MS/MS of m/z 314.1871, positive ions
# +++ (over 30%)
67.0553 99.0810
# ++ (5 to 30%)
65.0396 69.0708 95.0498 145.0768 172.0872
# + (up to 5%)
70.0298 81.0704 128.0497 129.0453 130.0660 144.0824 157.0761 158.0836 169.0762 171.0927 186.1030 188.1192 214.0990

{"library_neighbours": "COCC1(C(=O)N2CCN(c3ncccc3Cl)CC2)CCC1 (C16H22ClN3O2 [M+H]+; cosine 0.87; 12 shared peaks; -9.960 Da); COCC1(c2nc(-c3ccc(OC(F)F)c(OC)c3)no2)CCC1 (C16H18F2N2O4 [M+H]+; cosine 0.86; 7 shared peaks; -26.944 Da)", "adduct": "[M+H]+", "neutral_mass": "313.1790", "candidate_formulas": "C9H25FN7O2P (+2.2 ppm), C18H23N3O2 (+2.5 ppm), C13H23F4N3O (+6.7 ppm); 25 CHNOPSFCl formulas within 10 ppm", "formula": "C18H23N3O2", "rdbe": "9", "smiles": "C1CCC1(COC)C(=O)N1CCN(c2ccccc2C#N)CC1", "instrument": "Bruker timsTOF Pro 2", "collision_energy": "40 eV", "ccs": "173.4"}
